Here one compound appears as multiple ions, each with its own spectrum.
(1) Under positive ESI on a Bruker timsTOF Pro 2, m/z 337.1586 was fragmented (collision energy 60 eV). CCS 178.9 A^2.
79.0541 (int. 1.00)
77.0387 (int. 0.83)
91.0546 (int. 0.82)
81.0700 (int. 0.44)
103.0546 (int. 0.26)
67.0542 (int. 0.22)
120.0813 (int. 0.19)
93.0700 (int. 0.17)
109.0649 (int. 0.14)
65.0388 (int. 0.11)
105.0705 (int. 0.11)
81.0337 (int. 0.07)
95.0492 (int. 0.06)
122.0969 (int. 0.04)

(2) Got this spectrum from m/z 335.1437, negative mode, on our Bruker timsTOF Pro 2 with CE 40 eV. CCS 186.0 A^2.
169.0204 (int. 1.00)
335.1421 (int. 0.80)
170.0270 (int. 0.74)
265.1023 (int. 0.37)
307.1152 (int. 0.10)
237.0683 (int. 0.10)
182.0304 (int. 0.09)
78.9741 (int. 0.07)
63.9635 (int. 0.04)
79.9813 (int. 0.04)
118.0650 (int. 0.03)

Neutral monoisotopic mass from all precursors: 336.1513 from 337.1586 as [M+H]+; 336.1510 from 335.1437 as [M-H]-.
formula: C17H24N2O3S
fragments: from the [M-H]- precursor, 307.1152 C15H19N2O3S-, 265.1023 C13H17N2O2S-, 182.0304 C8H8NO2S-, 169.0204 C7H7NO2S-, 78.9741 HNO2S-
smiles: NS(=O)(=O)c1ccc(CCNC2C3CCOC3C23CCC3)cc1
